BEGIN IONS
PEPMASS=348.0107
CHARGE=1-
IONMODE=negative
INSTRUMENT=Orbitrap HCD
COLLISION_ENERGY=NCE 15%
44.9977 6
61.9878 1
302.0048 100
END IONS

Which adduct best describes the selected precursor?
[M+HCOO]-
Assigned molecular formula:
C12H10BrN5
Precursor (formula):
C13H11BrN5O2-
Annotate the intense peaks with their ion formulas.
302.0048 C12H9BrN5-
Can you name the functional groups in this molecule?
benzene ring; pyrazole; pyrimidine; aryl bromide
Tentative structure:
c1ccc(Br)cc1-n1ncc2c(NC)ncnc21
